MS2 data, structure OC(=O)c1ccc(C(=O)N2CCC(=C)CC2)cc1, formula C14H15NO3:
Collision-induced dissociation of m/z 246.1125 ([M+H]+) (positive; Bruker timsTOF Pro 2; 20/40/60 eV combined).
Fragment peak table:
65.039 10 / 75.023 3 / 81.070 3 / 93.034 5 / 103.018 3 / 121.029 29 / 149.024 100 / 178.050 5 / 217.086 2 / 246.113 37
